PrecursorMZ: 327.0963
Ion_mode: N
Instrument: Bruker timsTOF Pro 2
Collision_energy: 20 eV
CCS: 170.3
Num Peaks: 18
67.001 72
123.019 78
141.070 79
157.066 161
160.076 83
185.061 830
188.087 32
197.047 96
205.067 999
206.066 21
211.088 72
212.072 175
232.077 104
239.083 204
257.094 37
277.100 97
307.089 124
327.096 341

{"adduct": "[M-H]-", "neutral_losses": "FH (hydrogen fluoride) to 307.089", "formula": "C15H15F3N2O3", "groups": "amide; benzene ring; aryl fluoride", "smiles": "Cc1onc(OC(F)F)c1NC(=O)CC(C)c1ccccc1F"}
